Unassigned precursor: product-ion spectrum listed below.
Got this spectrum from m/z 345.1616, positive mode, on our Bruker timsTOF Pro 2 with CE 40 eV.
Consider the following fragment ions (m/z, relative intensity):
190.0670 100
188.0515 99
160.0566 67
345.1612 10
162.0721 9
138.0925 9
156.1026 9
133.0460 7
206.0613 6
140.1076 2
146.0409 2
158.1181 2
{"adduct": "[M+H]+", "formula": "C19H21FN2O3", "smiles": "Cc1nc2cc(F)ccc2cc1C(=O)N1CCCCC1CCC(=O)O"}
